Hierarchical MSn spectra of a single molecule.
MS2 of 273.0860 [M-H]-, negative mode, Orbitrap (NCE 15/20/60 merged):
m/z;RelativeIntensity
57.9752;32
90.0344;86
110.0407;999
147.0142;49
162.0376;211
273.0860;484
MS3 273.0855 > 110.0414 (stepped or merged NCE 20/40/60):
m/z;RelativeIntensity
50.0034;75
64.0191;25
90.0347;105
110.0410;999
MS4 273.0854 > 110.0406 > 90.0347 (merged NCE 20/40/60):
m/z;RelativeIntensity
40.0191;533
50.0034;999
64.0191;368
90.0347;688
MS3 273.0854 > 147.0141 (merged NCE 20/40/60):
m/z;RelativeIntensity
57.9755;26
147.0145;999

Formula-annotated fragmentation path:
C15H14FN2S- -(C9H9NS)-> C6H5FN- -(FH)-> C6H4N-
C15H14FN2S- -(C7H9FN)-> C8H5NS-
{"formula": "C15H15FN2S", "smiles": "CC(NC(=S)Nc1ccc(F)cc1)c1ccccc1"}
